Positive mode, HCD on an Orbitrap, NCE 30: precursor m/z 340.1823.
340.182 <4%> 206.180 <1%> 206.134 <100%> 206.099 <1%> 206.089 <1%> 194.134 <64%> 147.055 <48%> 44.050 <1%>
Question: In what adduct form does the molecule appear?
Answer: [M+H]+
Question: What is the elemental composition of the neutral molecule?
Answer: C20H22FN3O
Question: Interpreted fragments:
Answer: 206.134 C13H17FN+, 194.134 C12H17FN+, 147.055 C8H7N2O+
Question: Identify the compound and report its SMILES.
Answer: Oc1ccc2nc(CN3CCC(Cc4ccccc4F)CC3)[nH]c2c1
